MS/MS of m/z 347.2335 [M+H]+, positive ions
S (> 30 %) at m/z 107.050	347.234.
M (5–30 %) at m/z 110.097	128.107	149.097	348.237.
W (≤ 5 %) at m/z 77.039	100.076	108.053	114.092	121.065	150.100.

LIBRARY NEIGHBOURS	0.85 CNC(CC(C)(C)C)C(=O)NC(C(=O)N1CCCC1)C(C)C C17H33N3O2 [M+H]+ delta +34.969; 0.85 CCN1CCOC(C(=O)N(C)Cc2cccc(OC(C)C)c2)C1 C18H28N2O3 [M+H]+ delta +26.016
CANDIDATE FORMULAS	C20H30N2O3 (+1.7 ppm), C13H27FN8O2 (+6.1 ppm), C20H30F4 (-6.2 ppm), C18H29F3N2O (+8.7 ppm); 20 CHNOPSFCl formulas within 10 ppm
FORMULA	C20H30N2O3
FRAGMENTS	149.097 C10H13O+, 128.107 C7H14NO+, 107.050 C7H7O+
DIAGNOSTIC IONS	107.050 = hydroxybenzyl; 100.076 = methylene-morpholinium; 77.039 = phenyl
SMILES	CN1CCC2(CC1)CN(C(=O)C(C)(C)Cc1ccc(O)cc1)CCO2
NAME	3-(4-hydroxyphenyl)-2,2-dimethyl-1-{9-methyl-1-oxa-4,9-diazaspiro[5.5]undecan-4-yl}propan-1-one
INSTRUMENT	Bruker timsTOF Pro 2
COLLISION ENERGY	20/40/60 eV combined
CCS	182.2
